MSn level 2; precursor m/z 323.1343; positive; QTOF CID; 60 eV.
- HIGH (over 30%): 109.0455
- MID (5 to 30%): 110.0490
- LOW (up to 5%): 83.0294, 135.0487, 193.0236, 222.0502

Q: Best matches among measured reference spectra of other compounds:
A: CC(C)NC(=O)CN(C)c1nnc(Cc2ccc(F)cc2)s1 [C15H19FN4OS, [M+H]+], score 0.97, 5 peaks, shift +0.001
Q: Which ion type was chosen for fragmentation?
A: [M+H]+
Q: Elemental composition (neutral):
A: C15H19FN4OS
Q: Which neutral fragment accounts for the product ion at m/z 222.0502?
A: C5H11NO
Q: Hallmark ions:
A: 109.0455 = fluorobenzyl
Q: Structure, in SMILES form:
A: CC(C)(C)NC(=O)CNc1nnc(Cc2ccc(F)cc2)s1
